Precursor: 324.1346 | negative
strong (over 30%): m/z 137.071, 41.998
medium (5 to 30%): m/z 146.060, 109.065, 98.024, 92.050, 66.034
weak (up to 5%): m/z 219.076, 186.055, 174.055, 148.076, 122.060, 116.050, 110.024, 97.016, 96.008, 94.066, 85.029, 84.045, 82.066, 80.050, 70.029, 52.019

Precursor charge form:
[M-H]-
Top-ranked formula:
C18H19N3O3
Assign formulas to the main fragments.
137.071 C7H9N2O-, 98.024 C4H4NO2-, 92.050 C6H6N-, 66.034 C4H4N-, 41.998 CNO-
In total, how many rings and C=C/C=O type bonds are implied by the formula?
11
Report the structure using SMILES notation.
O=C(Nc1onc2c1CCCC2)C1CC(=O)N(c2ccccc2)C1
MS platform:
Orbitrap ID-X
Which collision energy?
NCE 60%
